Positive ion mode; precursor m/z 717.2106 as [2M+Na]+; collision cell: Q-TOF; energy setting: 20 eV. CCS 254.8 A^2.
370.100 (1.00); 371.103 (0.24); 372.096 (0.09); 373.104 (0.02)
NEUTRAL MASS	347.1104
FORMULA	C17H18FN3O2S
